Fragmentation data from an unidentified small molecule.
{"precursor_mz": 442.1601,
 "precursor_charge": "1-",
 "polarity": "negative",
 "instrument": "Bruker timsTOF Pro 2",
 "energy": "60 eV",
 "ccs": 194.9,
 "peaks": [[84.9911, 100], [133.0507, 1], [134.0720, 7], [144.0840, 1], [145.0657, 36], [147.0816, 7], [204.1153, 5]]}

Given [M+HCOO]-, one obtains M = 442.1601 - 44.9982 = 397.1619 Da.
Elemental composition C19H22F3N3O3 (+1.4 ppm, RDBE 9), picked from 108 formulas within 10 ppm.
So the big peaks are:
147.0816 C10H11O-, loss of C10H12F3N3O4
145.0657 C10H9O-, loss of C10H14F3N3O4
134.0720 C7H8N3-, loss of C13H15F3O5
84.9911 CF3O-, loss of C19H23N3O4
These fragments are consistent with 3-(1-methyl-1H-pyrazol-4-yl)-N-{4-[3-(trifluoromethoxy)phenyl]oxan-4-yl}propanamide, C19H22F3N3O3 (Cn1cc(CCC(=O)NC2(c3cccc(OC(F)(F)F)c3)CCOCC2)cn1).
